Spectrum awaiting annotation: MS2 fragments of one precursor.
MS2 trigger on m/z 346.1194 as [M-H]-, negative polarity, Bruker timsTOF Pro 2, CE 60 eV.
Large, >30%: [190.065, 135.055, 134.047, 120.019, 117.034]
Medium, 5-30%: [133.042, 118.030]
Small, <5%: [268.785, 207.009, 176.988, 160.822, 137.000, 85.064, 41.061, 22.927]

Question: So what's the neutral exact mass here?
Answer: 347.1270
Question: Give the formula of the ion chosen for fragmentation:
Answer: C20H16N3O3-
Question: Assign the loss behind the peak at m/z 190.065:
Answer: C6H8N2O3
Question: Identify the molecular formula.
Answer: C20H17N3O3
Question: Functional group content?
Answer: amide, benzene ring, furan, imidazole
Question: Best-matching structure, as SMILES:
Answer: O=C(Nc1cccc(OCCn2ccnc2)c1)c1coc2ccccc12
